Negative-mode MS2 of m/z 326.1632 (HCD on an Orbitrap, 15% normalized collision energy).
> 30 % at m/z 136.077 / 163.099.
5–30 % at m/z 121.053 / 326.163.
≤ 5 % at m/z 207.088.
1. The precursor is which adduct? [M-H]-
2. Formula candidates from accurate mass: C17H21N5O2 (+2.9 ppm), C13H26FNO7 (+3.5 ppm), C11H23F2N5O4 (-4.1 ppm), C9H26ClN9S (-4.8 ppm); 15 CHNOPSFCl formulas within 5 ppm
3. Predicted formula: C17H21N5O2
4. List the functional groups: methoxy, urea, benzene ring, pyrrolidine, pyrimidine
5. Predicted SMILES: COc1ccc(C)cc1NC(=O)Nc1cnc(N2CCCC2)nc1
